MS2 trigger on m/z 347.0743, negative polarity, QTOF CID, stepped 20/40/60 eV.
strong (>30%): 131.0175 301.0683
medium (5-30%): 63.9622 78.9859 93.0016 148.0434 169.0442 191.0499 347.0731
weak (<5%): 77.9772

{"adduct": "[M+HCOO]-", "neutral_losses": "CH2O2 (formic acid from the adduct) to 301.0683", "formula": "C12H18N2O3S2", "smiles": "O=C(NCCc1cccs1)NC1CCCS(=O)(=O)C1"}
